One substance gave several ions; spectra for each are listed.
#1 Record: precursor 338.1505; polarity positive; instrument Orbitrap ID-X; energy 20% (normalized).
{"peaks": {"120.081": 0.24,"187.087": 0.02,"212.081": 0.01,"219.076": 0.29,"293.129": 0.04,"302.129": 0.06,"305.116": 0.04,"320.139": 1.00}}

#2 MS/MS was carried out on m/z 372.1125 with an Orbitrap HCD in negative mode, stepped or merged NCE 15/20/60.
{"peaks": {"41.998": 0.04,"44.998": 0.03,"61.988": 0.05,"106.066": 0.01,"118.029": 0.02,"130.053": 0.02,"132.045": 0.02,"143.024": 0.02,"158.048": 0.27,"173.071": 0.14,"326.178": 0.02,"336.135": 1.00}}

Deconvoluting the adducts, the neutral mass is 337.1432 from 338.1505 as [M+H]+, 337.1431 from 372.1125 as [M+Cl]-.
formula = C19H19N3O3
fragments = from the [M+H]+ precursor, 320.139 C19H18N3O2+; 305.116 C18H15N3O2+; 302.129 C19H16N3O+; 120.081 C8H10N+
smiles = COc1cccc(-c2cc(C(=O)Nc3cc(CO)ccc3C)[nH]n2)c1
